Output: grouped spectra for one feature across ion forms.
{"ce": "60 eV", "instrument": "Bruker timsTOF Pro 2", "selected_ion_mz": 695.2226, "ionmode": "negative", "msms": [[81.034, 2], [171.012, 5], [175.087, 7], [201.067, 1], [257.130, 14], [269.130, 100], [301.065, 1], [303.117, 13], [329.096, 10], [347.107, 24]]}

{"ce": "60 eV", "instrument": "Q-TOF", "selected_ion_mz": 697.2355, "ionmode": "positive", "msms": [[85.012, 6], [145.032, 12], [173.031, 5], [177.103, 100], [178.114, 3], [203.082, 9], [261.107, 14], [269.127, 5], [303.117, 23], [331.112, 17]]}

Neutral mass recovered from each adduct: 348.1149 from 695.2226 as [2M-H]-, 348.1141 from 697.2355 as [2M+H]+.
FORMULA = C17H20N2O4S
FRAGMENTS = from the [2M-H]- precursor, 303.117 C16H19N2O2S-, 269.130 C16H17N2O2-, 257.130 C15H17N2O2-, 175.087 C10H11N2O-, 171.012 C7H7O3S-
NAME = 3-({[3-(2-oxopyrrolidin-1-yl)phenyl]carbamoyl}methyl)thiolane-3-carboxylic acid
SMILES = C1CSCC1(CC(=O)Nc1cccc(N2CCCC2=O)c1)C(=O)O
